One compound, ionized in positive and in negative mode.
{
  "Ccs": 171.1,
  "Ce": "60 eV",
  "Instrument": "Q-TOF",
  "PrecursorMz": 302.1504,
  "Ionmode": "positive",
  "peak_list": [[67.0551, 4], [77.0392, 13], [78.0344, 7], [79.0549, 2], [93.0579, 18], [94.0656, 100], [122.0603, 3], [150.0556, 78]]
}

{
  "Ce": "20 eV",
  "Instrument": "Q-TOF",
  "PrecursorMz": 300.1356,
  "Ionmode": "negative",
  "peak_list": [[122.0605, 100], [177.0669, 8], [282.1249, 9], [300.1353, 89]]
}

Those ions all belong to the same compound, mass 301.1431 from 302.1504 as [M+H]+; 301.1429 from 300.1356 as [M-H]-.
Formula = C16H19N3O3
Fragments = from the [M+H]+ precursor, 150.0556 C8H8NO2+, 94.0656 C6H8N+, 93.0579 C6H7N+, 78.0344 C5H4N+
Smiles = Cc1cc(C)c(C(=O)NCc2noc3c2CCCC3)c(=O)[nH]1
